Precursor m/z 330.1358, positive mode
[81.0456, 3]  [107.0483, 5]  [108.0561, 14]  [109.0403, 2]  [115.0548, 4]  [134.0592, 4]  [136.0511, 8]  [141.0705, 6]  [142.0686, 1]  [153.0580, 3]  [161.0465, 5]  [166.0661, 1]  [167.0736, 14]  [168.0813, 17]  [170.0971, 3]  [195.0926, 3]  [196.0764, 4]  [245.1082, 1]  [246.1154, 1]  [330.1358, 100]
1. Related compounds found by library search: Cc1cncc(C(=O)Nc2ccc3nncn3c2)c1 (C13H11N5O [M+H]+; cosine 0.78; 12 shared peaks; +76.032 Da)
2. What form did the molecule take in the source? [M+H]+
3. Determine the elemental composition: C19H15N5O
4. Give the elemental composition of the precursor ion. C19H16N5O+
5. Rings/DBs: 15
6. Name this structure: 5-(3-methylphenyl)-N-{[1,2,4]triazolo[4,3-a]pyridin-6-yl}pyridine-3-carboxamide
7. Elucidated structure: c1c(NC(=O)c2cncc(-c3cccc(C)c3)c2)ccc2nncn12
8. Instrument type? Bruker timsTOF Pro 2
9. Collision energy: 20/40/60 eV combined
10. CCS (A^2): 192.6
